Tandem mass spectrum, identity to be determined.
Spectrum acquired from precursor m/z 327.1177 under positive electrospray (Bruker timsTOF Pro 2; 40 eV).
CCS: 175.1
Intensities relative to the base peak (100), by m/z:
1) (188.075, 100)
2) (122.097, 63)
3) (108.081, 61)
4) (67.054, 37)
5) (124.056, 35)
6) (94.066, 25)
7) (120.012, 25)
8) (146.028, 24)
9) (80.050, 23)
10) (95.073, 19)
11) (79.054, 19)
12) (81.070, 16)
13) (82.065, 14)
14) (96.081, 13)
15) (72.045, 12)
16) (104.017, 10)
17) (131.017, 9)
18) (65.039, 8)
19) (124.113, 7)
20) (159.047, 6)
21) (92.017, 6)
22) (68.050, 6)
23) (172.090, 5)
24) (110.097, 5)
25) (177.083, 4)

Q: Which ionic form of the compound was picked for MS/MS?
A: [M+H]+
Q: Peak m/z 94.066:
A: C6H8N+
Q: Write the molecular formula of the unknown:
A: C15H19FN2O3S
Q: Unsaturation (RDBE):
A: 7
Q: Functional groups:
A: amide, tertiary amine, benzene ring, aryl fluoride
Q: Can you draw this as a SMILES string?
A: O=C(CN1CCS(=O)(=O)CC1C1CC1)Nc1cccc(F)c1
